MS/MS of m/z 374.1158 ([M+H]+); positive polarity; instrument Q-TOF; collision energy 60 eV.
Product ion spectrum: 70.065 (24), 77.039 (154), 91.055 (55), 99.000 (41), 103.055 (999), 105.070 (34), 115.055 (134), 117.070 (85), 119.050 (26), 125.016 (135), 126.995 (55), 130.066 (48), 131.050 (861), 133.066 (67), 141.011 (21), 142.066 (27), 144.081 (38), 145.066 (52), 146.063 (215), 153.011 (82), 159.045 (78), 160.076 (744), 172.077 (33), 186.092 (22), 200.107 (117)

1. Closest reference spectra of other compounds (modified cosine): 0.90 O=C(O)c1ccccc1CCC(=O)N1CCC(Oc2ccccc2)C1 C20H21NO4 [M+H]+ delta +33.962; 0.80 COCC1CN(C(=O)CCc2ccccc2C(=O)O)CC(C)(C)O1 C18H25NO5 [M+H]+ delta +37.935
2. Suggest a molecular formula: C20H20ClNO4
3. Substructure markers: 125.016 = chlorobenzyl; 77.039 = phenyl
4. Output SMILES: O=C(O)c1ccccc1CCC(=O)N1CCC(Oc2ccccc2Cl)C1
5. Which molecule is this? 2-{3-[3-(2-chlorophenoxy)pyrrolidin-1-yl]-3-oxopropyl}benzoic acid
